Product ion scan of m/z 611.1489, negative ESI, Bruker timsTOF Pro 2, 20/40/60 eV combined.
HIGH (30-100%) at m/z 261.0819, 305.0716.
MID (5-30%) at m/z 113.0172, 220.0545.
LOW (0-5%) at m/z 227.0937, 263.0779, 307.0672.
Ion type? [2M-H]-
Provide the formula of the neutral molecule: C13H14N4O3S
Compound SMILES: O=C(O)c1csc(CNC(=O)c2cnn3c2CCCC3)n1
